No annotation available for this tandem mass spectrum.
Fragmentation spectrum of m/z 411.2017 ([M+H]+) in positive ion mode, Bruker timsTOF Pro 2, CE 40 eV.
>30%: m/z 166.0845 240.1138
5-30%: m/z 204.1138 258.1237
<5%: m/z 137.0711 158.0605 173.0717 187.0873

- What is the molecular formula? C20H25F3N4O2
- What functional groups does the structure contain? amide; tertiary amine; benzene ring; piperidine; pyrazole; trifluoromethyl
- Give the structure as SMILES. Cc1c(NC(=O)CCN2CCCC(C(F)(F)F)C2)c(=O)n(-c2ccccc2)n1C
